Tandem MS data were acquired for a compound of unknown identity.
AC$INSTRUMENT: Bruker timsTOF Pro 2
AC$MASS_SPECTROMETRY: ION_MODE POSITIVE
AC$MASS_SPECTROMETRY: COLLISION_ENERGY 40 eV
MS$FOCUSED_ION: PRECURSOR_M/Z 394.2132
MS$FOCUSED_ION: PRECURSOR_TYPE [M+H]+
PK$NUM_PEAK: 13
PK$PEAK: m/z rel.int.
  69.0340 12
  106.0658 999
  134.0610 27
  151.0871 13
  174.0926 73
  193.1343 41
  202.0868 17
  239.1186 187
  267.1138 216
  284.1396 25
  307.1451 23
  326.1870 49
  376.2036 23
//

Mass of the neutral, [M+H]+ basis: 394.2132 - 1.0073 = 393.2059 Da
Formula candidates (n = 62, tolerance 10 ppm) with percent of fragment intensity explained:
C16H27N9OS 0.0 ppm, 100%
C14H29FN7O3P +1.5 ppm, 99%
C23H27N3O3 +1.7 ppm, 100%
C13H25F2N9O3 +2.8 ppm, 94%
C15H31N5O5S +3.4 ppm, 94%
Tie-break: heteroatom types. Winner C23H27N3O3 (+1.7 ppm, RDBE 12); runner-up C16H27N9OS needs more element kinds.
Interpreting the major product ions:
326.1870 C19H24N3O2+, loss of C4H4O
267.1138 C16H15N2O2+, loss of C7H13NO
239.1186 C15H15N2O+, loss of C8H13NO2
193.1343 C11H17N2O+, loss of C12H11NO2
174.0926 C11H12NO+, loss of C12H16N2O2
106.0658 C7H8N+, loss of C16H20N2O3
Which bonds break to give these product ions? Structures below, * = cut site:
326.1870 *Nc1ccc(CC(=O)Nc2ccc(CC(=O)NC(C)C)cc2)cc1
239.1186 *Cc1ccc(NC(=O)Cc2ccc(N*)cc2)cc1
193.1343 *Nc1ccc(CC(=O)NC(C)C)cc1
174.0926 *Cc1ccc(NC(=O)C2CC2)cc1
Hence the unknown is c1cc(NC(=O)C2CC2)ccc1CC(=O)Nc1ccc(CC(=O)NC(C)C)cc1, corresponding to C23H27N3O3.
